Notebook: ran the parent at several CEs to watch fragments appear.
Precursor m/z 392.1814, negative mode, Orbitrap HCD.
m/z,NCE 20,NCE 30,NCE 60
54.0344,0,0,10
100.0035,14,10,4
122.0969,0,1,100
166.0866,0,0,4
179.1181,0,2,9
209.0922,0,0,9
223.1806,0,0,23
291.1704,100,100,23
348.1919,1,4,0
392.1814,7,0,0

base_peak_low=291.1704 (C16H23N2O3-); base_peak_high=122.0969 (C8H12N-)
1. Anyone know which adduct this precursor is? [M-H]-
2. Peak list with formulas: 291.1704 C16H23N2O3-, 223.1806 C13H23N2O-, 122.0969 C8H12N-, 100.0035 C3H2NO3-, 54.0344 C3H4N-
3. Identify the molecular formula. C19H27N3O6
4. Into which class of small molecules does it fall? Amino acids, peptides, and analogues
5. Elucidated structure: O=C(O)CNC(=O)C1C(=O)N(C2CCCCC2)C(=O)N(C2CCCCC2)C1=O
6. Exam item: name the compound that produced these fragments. Daprodustat
